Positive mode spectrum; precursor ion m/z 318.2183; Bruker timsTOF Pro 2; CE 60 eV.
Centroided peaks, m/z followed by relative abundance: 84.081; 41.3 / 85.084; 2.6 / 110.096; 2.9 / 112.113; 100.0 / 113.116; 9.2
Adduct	[M+H]+
Formula	C18H27N3O2
Precursor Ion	C18H28N3O2+
Fragments	112.113 C7H14N+; 84.081 C5H10N+
Diagnostic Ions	84.081 = tetrahydropyridinium (piperidine type)
Smiles	CCN1CCCCC1C(=O)NCCc1cccc(C(=O)NC)c1
Name	1-ethyl-N-{2-[3-(methylcarbamoyl)phenyl]ethyl}piperidine-2-carboxamide
